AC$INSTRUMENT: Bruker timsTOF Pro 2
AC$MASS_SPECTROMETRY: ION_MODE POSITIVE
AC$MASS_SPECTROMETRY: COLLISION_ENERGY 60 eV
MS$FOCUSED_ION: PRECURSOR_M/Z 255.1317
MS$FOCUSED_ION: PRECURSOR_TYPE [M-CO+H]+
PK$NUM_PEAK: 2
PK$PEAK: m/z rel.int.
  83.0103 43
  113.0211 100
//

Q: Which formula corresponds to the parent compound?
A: C11H17F3N2O3
Q: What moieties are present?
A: amide, lactam, trifluoromethyl
Q: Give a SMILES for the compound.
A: CC1C(=O)NCCCN1C(=O)CCOCC(F)(F)F
